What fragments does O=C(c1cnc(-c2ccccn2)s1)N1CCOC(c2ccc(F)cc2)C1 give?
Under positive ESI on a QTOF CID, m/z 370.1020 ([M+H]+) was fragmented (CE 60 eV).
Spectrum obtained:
Large (> 30 %): 105.0455 / 161.0177 | Medium (5–30 %): 78.0341 [C5H4N+] / 109.0464 [C7H6F+] / 122.0067 / 134.0067 / 146.0514 / 163.0135 / 163.0329 [C8H7N2S+] / 189.0126 | Small (≤ 5 %): 70.0293 [C3H4NO+] / 92.0499 / 115.0553 / 119.0611 / 135.0138 / 165.0171
